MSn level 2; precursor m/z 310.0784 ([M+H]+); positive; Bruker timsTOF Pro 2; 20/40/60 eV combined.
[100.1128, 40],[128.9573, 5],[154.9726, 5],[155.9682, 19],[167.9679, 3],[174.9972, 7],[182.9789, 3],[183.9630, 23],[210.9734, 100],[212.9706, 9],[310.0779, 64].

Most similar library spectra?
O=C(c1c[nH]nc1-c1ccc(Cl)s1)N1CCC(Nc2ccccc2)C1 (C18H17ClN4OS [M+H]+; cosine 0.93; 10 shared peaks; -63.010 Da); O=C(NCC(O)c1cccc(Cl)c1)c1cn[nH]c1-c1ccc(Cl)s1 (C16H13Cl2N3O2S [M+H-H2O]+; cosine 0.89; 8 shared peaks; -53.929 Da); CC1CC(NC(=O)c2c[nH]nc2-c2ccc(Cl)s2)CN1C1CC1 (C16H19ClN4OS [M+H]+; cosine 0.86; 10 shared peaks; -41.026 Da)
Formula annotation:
C14H16ClN3OS
Which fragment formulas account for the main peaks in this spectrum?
210.9734 C8H4ClN2OS+, 167.9679 C7H3ClNS+, 100.1128 C6H14N+
Candidate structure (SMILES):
CC1CCN(C(=O)c2c[nH]nc2-c2ccc(Cl)s2)CC1
